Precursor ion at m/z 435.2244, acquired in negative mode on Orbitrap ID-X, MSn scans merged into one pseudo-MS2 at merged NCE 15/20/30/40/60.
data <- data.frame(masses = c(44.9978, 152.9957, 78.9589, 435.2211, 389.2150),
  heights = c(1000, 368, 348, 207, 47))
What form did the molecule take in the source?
[M+HCOO]-
Predicted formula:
C19H34O8
Fragment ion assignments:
44.9978 CHO2-
In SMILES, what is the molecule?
CC(C=CC1(O)C(C)CC(O)CC1(C)C)OC1OC(CO)C(O)C(O)C1O
Structure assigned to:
(3S,5R,6S,7E,9x)-7-Megastigmene-3,6,9-triol 9-glucoside
